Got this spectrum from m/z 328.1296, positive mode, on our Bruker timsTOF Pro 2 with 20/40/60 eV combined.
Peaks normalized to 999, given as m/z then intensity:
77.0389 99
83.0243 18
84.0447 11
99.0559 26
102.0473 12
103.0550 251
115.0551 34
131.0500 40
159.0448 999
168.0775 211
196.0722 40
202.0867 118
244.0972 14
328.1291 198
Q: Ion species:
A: [M+H]+
Q: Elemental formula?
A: C17H17N3O4
Q: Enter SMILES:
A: Cc1nnc(C2CN(C(=O)c3oc4ccccc4c3C)CCO2)o1
Q: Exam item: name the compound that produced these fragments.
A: 2-(5-methyl-1,3,4-oxadiazol-2-yl)-4-(3-methyl-1-benzofuran-2-carbonyl)morpholine
